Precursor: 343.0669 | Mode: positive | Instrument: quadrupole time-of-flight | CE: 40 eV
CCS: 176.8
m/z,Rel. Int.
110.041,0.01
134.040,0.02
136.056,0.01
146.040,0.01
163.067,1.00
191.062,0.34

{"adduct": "[M+H]+", "formula": "C16H11FN4O2S", "groups": "benzene ring, thiophene, pyrimidine, aryl fluoride", "smiles": "Cn1c(=O)c(Cn2cnc3ccsc3c2=O)nc2cc(F)ccc21"}
